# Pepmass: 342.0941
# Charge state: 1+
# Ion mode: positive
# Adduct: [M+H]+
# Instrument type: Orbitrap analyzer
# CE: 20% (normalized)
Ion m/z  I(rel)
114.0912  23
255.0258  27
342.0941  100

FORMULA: C14H19N3O3S2
PRECURSOR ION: C14H20N3O3S2+
GROUPS: sulfone; tertiary amine; benzene ring; morpholine; thiazole
SMILES: CS(=O)(=O)c1cccc2sc(NCCN3CCOCC3)nc12
